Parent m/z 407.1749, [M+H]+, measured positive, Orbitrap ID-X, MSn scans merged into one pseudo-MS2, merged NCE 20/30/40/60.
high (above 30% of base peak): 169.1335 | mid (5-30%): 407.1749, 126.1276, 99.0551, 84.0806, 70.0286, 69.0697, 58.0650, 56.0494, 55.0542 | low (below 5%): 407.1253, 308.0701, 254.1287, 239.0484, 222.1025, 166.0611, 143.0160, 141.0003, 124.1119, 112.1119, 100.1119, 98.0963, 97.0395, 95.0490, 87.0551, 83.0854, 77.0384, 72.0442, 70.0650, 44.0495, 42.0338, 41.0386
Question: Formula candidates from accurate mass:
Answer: C19H26N4O4S (+0.4 ppm), C14H24ClF5N6 (+1.3 ppm), C13H29Cl2FN6O3 (+3.4 ppm); 71 CHNOPSFCl formulas within 5 ppm
Question: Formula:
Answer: C19H26N4O4S
Question: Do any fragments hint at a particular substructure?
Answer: 84.0806 = tetrahydropyridinium (piperidine type)
Question: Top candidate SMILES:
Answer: CC1CCN(CCNC(=O)c2nc(CCS(=O)(=O)c3ccccc3)no2)CC1
Question: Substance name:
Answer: 3-[2-(BENZENESULFONYL)ETHYL]-N-[2-(4-METHYLPIPERIDIN-1-YL)ETHYL]-1,2,4-OXADIAZOLE-5-CARBOXAMIDE
